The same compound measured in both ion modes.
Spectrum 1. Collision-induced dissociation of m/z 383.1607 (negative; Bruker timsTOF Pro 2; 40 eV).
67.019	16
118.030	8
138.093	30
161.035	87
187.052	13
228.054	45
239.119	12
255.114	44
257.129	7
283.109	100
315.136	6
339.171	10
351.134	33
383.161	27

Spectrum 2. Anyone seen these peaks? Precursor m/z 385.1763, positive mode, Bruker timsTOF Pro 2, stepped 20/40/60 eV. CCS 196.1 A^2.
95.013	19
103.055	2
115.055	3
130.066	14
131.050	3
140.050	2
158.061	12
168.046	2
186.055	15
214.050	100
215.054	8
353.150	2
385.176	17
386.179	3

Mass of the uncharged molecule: 384.1680 from 383.1607 as [M-H]-, 384.1690 from 385.1763 as [M+H]+.
formula	C21H24N2O5
fragments	from the [M+H]+ precursor, 214.050 C12H8NO3+, 186.055 C11H8NO2+, 158.061 C10H8NO+, 130.066 C9H8N+, 95.013 C5H3O2+
smiles	COC(=O)C1CCN(C(=O)c2cccc(NC(=O)c3ccco3)c2)C1C(C)C
